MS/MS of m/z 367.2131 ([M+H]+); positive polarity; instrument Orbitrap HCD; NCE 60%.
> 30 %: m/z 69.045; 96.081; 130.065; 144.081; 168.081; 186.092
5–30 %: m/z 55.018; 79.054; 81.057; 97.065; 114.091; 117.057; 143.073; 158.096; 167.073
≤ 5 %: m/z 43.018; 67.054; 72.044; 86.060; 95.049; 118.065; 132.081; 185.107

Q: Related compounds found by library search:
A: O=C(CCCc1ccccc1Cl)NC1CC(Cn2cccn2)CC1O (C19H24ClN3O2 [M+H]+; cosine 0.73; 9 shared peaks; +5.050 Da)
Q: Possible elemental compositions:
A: C21H26N4O2 (+0.7 ppm), C17H31FO7 (+1.2 ppm), C16H26F4N4O (+4.2 ppm); 23 CHNOPSFCl formulas within 5 ppm
Q: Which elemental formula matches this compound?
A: C21H26N4O2
Q: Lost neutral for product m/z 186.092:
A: C9H15N3O
Q: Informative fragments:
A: 130.065 = indolylmethyl (quinolinium)
Q: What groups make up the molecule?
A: amide, alcohol, benzene ring, indole, imidazole
Q: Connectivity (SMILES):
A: O=C(CCCc1c[nH]c2ccccc12)NC1CC(Cn2ccnc2)CC1O
